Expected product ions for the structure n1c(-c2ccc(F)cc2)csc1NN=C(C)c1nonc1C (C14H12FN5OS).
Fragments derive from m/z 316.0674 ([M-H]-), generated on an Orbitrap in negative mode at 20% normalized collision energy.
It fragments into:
316.0659 (69) | 275.0394 (100) | 259.0446 (21) | 192.0152 (15) | 41.9980 (4)
